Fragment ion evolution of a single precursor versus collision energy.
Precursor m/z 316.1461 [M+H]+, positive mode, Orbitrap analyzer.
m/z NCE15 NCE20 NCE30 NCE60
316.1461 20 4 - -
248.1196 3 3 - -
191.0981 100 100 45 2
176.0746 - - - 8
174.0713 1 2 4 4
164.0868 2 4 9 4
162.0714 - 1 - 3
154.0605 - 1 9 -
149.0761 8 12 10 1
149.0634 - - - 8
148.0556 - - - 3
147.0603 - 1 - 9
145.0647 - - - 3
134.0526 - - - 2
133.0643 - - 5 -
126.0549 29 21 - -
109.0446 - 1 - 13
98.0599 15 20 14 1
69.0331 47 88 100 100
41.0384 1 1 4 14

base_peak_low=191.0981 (C11H12FN2+); base_peak_high=69.0331 (C4H5O+)
fragments	191.0981 C11H12FN2+, 149.0761 C10H10F+, 109.0446 C7H6F+, 98.0599 C5H8NO+, 69.0331 C4H5O+, 41.0384 C3H5+
formula	C17H18FN3O2
smiles	Cc1ccc(F)cc1C1(c2noc(CNC(=O)C3CC3)n2)CC1
